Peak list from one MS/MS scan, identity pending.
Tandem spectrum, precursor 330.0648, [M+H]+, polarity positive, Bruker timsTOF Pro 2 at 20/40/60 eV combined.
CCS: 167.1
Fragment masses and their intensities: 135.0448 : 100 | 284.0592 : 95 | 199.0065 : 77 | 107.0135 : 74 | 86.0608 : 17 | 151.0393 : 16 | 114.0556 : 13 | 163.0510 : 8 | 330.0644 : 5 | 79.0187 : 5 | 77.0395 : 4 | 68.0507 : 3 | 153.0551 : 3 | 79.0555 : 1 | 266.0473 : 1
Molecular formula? C13H15NO7S. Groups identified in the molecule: carboxylic acid; alcohol; sulfonamide; benzene ring; pyrrolidine. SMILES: O=C(O)C1CC(O)CN1S(=O)(=O)c1ccc2c(c1)OCCO2.
